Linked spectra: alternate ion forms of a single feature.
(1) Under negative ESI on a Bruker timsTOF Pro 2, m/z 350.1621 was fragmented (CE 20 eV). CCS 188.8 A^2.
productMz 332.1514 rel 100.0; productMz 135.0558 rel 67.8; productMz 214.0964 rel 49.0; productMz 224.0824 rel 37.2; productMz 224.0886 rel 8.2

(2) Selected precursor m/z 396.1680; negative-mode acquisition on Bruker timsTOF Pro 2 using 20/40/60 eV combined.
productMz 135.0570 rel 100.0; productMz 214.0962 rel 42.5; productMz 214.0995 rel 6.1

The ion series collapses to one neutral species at 351.1694 from 350.1621 as [M-H]-; 351.1698 from 396.1680 as [M+HCOO]-.
formula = C19H21N5O2
fragments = from the [M-H]- precursor, 332.1514 C19H18N5O-; 224.0824 C13H10N3O-; 135.0558 C7H7N2O-
smiles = n1cccn1C1C(O)CC1NC(=O)c1cnn(Cc2ccccc2)c1C
